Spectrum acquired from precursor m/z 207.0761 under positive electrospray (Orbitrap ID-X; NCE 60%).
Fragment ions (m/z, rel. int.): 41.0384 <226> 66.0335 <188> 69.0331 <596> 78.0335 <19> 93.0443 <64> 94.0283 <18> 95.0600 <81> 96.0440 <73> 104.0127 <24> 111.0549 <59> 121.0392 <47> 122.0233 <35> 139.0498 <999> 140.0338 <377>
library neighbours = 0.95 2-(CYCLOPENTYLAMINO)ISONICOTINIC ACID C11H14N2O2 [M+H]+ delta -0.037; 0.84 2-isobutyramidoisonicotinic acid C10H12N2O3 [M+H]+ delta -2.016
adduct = [M+H]+
formula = C10H10N2O3
smiles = C(=O)(O)c1ccnc(NC(=O)C2CC2)c1
